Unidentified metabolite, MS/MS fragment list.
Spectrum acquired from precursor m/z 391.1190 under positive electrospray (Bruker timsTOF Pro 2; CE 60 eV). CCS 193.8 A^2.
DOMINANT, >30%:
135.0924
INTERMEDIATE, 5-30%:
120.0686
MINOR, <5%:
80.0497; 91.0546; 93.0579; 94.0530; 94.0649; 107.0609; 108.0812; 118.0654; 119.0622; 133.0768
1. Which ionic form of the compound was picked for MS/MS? [M+H]+
2. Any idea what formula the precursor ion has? C16H19N6O4S+
3. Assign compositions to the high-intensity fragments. 135.0924 C8H11N2+; 120.0686 C7H8N2+; 118.0654 C8H8N+; 107.0609 C6H7N2+; 94.0530 C5H6N2+
4. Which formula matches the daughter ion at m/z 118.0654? C8H8N+
5. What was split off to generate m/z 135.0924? C8H8N4O4S
6. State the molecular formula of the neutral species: C16H18N6O4S
7. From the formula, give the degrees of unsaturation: 11
8. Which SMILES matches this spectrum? CN(Cc1cn2c(n1)CCCC2)S(=O)(=O)c1cnc2[nH]c(=O)[nH]c(=O)c2c1
